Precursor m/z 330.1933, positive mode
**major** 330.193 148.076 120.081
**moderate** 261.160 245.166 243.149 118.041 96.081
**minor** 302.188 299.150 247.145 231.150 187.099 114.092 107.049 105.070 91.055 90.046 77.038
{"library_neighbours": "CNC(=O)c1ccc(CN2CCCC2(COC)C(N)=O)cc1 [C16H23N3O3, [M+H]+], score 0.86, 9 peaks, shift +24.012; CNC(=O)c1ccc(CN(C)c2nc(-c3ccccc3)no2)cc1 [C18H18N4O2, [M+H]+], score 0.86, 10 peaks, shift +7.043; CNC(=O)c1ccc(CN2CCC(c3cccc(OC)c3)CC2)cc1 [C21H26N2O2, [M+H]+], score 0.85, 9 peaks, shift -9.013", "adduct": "[M+H]+", "formula": "C17H23N5O2", "fragments": "261.160 C15H21N2O2+, 243.149 C15H19N2O+, 148.076 C9H10NO+, 120.081 C8H10N+, 96.081 C6H10N+", "smiles": "CNC(=O)c1ccc(CN2CCCC(O)(Cn3ccnn3)C2)cc1", "instrument": "Bruker timsTOF Pro 2", "collision_energy": "20/40/60 eV combined", "ccs": "170.7"}
